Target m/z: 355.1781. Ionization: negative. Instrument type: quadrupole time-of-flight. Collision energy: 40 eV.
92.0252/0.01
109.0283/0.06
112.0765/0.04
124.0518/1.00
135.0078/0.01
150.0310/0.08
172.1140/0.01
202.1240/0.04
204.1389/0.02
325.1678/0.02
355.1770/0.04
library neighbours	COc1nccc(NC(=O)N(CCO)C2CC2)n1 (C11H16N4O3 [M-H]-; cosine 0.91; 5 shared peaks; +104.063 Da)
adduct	[M-H]-
formula	C19H24N4O3
precursor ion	C19H23N4O3-
smiles	COc1nccc(NC(=O)N2CCCC(CO)(Cc3ccccc3)C2)n1
